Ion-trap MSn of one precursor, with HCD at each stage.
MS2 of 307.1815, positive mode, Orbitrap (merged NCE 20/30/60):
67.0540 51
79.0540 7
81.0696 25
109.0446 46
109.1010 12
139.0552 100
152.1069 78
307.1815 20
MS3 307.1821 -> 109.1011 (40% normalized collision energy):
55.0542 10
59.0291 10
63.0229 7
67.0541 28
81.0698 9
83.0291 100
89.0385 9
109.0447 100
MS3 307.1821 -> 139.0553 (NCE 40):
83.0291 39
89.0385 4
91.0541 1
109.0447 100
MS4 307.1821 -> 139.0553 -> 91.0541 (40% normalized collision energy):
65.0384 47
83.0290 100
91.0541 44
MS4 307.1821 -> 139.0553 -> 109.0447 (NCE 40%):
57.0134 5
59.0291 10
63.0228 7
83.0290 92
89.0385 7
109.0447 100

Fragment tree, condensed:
C17H24FN2O2+ -(C9H11FN2O2)-> C8H13+
C17H24FN2O2+ -(C9H16N2O)-> C8H8FO+ -(CHFO)-> C7H7+
C17H24FN2O2+ -(C9H16N2O)-> C8H8FO+ -(CH2O)-> C7H6F+
Adduct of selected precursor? [M+H]+. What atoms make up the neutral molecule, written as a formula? C17H23FN2O2. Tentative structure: COc1ccc(F)cc1CNC(=O)N1CCC2(CCC2)CC1.
